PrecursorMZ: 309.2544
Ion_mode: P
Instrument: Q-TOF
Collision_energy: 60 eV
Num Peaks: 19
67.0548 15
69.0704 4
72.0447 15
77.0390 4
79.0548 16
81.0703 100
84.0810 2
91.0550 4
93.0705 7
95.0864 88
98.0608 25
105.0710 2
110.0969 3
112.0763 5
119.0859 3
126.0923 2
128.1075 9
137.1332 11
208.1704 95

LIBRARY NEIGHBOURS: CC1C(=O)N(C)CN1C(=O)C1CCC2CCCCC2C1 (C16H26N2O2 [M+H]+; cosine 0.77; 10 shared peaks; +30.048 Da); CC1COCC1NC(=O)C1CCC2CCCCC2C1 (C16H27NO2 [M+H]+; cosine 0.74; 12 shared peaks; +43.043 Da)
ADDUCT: [M+H]+
CANDIDATE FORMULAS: C15H33FN2O3 (-1.3 ppm), C18H32N2O2 (+2.4 ppm), C13H33ClN6 (+5.2 ppm), C13H30F2N6 (-9.3 ppm); 6 CHNOPSFCl formulas within 10 ppm
FORMULA: C18H32N2O2
SMILES: O=C(NCCN1CCC(O)CC1)C1CCCC2CCCCC21
NAME: N-[2-(4-hydroxypiperidin-1-yl)ethyl]-decahydronaphthalene-1-carboxamide
